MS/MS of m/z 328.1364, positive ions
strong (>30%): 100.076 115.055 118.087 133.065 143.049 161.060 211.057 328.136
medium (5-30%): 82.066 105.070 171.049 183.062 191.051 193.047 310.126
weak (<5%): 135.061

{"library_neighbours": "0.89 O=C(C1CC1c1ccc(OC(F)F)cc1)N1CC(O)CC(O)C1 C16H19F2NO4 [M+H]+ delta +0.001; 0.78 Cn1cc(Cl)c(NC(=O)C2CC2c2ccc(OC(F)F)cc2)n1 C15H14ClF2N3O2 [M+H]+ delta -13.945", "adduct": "[M+H]+", "formula": "C16H19F2NO4", "precursor_ion": "C16H20F2NO4+", "smiles": "O=C(C1CC1c1ccc(OC(F)F)cc1)N1CC(O)CC1CO", "instrument": "Bruker timsTOF Pro 2", "collision_energy": "stepped 20/40/60 eV"}
